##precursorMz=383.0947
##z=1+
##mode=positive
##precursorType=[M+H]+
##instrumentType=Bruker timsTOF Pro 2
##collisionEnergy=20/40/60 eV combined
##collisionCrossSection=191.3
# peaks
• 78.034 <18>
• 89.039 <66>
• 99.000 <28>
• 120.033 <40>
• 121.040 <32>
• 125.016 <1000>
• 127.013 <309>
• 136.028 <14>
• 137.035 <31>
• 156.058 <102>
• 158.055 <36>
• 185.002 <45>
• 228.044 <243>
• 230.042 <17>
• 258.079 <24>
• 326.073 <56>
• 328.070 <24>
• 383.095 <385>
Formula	C16H19ClN4O3S
Smiles	CN(Cc1cccc(Cl)c1)C(=O)Nc1ccc(S(=O)(=O)N(C)C)cn1
